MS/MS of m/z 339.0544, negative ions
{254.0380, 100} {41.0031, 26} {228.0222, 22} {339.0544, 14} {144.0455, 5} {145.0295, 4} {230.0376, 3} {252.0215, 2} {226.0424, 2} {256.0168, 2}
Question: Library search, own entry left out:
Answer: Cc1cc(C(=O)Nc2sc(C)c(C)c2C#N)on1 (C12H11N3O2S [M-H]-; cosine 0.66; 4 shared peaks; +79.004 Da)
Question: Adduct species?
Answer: [M-H]-
Question: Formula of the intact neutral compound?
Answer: C18H13ClN2O3
Question: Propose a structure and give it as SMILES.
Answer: Cc1cc(C(=O)Nc2ccc(Cl)cc2C(=O)c2ccccc2)on1
Question: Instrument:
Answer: Orbitrap ID-X
Question: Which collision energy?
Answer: 30% (normalized)
